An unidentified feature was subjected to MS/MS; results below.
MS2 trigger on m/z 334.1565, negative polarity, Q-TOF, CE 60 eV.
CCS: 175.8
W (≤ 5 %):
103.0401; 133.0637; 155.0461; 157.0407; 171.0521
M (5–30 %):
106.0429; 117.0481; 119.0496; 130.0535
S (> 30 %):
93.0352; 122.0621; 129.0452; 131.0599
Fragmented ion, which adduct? [M-H]-. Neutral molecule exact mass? 335.1634. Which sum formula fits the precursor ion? C20H20N3O2-. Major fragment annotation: 129.0452 C8H5N2-, 122.0621 C7H8NO-, 93.0352 C6H5O-. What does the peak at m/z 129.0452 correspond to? C8H5N2-. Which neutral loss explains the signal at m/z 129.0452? C12H15NO2. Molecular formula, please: C20H21N3O2. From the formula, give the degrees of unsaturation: 12. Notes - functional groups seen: amide; benzene ring; pyridine. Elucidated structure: O=C(Cc1c[nH]c2ncccc12)NCc1ccccc1OC1CCC1. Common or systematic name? N-[(2-cyclobutoxyphenyl)methyl]-2-{1H-pyrrolo[2,3-b]pyridin-3-yl}acetamide.
